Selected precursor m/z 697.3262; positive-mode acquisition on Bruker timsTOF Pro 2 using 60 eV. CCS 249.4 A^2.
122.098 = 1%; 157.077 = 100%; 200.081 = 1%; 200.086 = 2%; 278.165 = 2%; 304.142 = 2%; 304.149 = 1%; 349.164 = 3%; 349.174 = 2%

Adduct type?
[2M+H]+
From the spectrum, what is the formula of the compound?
C20H20N4O2
Top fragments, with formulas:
349.164 C20H21N4O2+; 157.077 C10H9N2+
Structural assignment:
CCc1cccc(NC(=O)C(=O)NCc2cccc(-n3cccn3)c2)c1
